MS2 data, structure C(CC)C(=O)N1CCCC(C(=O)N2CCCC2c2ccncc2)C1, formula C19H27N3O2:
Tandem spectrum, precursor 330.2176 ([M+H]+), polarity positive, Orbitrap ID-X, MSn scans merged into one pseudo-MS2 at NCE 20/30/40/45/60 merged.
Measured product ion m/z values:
"m/z","Relative"
"84.0805","100"
"330.2181","93"
"112.0755","58"
"260.1760","46"
"182.1178","34"
"149.1073","34"
"154.1226","27"
"70.0649","16"
"148.0994","14"
"132.0806","11"
"80.0493","11"
"130.0649","10"
